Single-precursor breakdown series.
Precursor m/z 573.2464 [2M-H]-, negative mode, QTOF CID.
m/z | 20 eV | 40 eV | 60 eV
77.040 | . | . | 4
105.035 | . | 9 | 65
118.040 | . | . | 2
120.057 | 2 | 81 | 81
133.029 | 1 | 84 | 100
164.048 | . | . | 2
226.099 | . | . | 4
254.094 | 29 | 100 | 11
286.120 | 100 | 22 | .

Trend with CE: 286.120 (C15H16N3O3-) dominant early, 133.029 (C8H5O2-) dominant late.
Neutral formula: C15H17N3O3. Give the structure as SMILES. COC(C(=O)N1CCc2[nH]ncc2C1)c1ccc(O)cc1.
